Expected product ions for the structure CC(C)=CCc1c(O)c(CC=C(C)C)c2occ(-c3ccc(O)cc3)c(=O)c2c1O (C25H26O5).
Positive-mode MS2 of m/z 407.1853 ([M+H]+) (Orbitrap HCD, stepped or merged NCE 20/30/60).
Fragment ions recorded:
LARGE [> 30 %]: 295.061 [C17H11O5+] / 351.123 [C21H19O5+] | MEDIUM [5–30 %]: 177.019 / 195.029 / 407.186 [C25H27O5+] | SMALL [≤ 5 %]: 109.028 / 119.049 / 121.028
